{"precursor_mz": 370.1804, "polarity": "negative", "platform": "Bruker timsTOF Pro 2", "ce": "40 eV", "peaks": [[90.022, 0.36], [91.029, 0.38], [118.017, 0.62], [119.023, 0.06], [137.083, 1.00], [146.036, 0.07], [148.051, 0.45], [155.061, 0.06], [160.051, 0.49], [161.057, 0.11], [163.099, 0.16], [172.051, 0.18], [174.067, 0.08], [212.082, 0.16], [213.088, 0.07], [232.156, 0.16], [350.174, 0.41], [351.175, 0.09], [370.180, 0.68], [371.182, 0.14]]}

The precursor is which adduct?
[M-H]-
Which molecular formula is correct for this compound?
C18H22FN7O
Exercise: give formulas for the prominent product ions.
160.051 C8H6N3O-, 148.051 C7H6N3O-, 137.083 C6H9N4-
Can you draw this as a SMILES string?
CN(CC1CC(F)CN1c1ccnc(N(C)C)n1)C(=O)c1c[nH]c(C#N)c1
